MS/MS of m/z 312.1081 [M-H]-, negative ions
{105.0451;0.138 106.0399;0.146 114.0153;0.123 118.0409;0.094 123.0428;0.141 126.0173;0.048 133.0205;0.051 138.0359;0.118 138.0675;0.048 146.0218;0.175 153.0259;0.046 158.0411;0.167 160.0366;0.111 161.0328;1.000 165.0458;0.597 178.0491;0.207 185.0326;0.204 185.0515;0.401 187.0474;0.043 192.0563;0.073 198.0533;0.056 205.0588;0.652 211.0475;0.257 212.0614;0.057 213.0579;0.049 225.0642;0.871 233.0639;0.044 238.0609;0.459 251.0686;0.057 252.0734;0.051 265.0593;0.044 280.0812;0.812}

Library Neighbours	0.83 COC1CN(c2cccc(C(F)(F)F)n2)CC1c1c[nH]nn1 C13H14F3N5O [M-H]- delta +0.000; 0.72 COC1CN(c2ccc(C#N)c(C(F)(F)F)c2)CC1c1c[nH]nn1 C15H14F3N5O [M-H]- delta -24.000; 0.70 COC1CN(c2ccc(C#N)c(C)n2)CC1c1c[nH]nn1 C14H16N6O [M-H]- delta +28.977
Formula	C13H14F3N5O
Precursor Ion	C13H13F3N5O-
Fragments	280.0812 C12H9F3N5-, 225.0642 C11H8F3N2-, 205.0588 C11H7F2N2-, 185.0326 C8H4F3N2-, 161.0328 C6H4F3N2-, 146.0218 C6H3F3N-, 106.0399 C5H4N3-, 105.0451 C6H5N2-
Smiles	COC1CN(c2ccc(C(F)(F)F)cn2)CC1c1c[nH]nn1
Name	2-[(3S,4S)-3-methoxy-4-(1H-1,2,3-triazol-4-yl)pyrrolidin-1-yl]-5-(trifluoromethyl)pyridine
Instrument	Bruker timsTOF Pro 2
Collision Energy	40 eV
Ccs	180.8
